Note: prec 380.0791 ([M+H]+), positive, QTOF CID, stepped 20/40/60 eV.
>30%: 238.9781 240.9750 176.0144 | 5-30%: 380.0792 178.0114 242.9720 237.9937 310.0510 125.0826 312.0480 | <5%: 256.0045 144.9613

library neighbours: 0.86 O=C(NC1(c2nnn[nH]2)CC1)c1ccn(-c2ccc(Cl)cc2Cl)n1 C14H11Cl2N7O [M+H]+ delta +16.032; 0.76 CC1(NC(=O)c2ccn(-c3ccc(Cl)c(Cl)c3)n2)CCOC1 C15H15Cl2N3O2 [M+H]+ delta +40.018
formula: C15H15Cl2N7O
fragments: 310.0510 C14H14Cl2N3O+, 238.9781 C10H5Cl2N2O+, 237.9937 C10H6Cl2N3+
smiles: n1(-c2ccc(Cl)cc2Cl)ccc(C(=O)NC(CCC)c2nnn[nH]2)n1
